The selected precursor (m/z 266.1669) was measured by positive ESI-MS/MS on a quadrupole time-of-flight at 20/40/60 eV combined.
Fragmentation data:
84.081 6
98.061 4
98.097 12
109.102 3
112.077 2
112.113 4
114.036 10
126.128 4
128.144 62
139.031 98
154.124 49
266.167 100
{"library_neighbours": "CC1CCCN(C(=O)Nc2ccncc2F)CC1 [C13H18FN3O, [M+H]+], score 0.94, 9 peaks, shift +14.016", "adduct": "[M+H]+", "candidate_formulas": "C14H20FN3O (+2.2 ppm), C12H25FNO2P (-4.0 ppm), C7H17F2N9 (+8.0 ppm), C9H23N5O2S (+9.0 ppm); 9 CHNOPSFCl formulas within 10 ppm", "formula": "C14H20FN3O", "fragments": "154.124 C9H16NO+; 139.031 C6H4FN2O+; 128.144 C8H18N+; 126.128 C8H16N+; 112.113 C7H14N+; 98.097 C6H12N+; 98.061 C5H8NO+; 84.081 C5H10N+", "smiles": "CCC1CCCN(C(=O)Nc2ccncc2F)CC1"}
